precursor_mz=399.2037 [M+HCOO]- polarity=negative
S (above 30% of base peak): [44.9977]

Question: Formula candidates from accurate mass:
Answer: C20H26N4O2 (-0.2 ppm), C10H24F2N10O2 (+0.9 ppm), C14H32Cl2N6 (-3.0 ppm); 19 CHNOPSFCl formulas within 5 ppm
Question: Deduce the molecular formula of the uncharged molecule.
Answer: C20H26N4O2
Question: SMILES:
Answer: CCC(C(=O)NC1CCCN(c2cccnn2)C1)c1ccc(OC)cc1
Question: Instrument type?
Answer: Orbitrap ID-X
Question: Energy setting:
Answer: NCE 60%
